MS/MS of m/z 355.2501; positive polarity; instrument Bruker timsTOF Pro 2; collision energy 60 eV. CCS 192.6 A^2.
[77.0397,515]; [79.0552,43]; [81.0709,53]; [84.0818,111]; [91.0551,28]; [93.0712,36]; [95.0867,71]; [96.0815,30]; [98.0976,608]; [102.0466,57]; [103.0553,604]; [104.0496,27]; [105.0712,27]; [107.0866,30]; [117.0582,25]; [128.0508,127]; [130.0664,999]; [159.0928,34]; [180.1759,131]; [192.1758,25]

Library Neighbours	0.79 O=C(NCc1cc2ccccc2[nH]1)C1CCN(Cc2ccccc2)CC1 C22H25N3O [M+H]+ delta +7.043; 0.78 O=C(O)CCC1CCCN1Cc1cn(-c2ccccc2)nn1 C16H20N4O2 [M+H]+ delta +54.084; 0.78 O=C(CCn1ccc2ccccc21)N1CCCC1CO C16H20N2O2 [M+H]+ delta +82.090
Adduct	[M+H]+
Neutral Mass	354.2420
Formula	C21H30N4O
Fragments	180.1759 C12H22N+, 98.0976 C6H12N+, 95.0867 C7H11+, 84.0818 C5H10N+, 77.0397 C6H5+
Smiles	CC1CCC(O)C(C2CCCCN2Cc2cn(-c3ccccc3)nn2)C1
